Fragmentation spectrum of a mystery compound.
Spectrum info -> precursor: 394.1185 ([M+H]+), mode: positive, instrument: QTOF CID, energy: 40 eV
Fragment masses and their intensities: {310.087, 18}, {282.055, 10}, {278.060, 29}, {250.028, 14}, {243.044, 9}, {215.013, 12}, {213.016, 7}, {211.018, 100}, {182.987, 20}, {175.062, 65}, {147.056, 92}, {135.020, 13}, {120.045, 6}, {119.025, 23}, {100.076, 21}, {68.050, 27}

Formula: C16H19N5O5S
Smiles: CCc1noc2ncc(S(=O)(=O)N3CC(OC)CC3c3nc(C)no3)cc12
